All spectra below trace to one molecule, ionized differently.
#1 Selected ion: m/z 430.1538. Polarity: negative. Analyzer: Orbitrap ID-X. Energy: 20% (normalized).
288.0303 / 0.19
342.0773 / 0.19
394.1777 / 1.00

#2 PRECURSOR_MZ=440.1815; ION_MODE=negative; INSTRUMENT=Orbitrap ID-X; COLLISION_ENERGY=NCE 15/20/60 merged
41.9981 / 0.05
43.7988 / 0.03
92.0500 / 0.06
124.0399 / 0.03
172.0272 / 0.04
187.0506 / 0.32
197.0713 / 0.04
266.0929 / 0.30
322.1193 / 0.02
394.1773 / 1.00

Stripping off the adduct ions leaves 395.1844 from 430.1538 as [M+Cl]-, 395.1833 from 440.1815 as [M+HCOO]-.
{"formula": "C22H25N3O4", "fragments": "from the [M+Cl]- precursor, 394.1777 C22H24N3O4-", "smiles": "CCOC1CC(NC(=O)c2cccc(NC(=O)c3cccnc3)c2)C12CCCO2"}
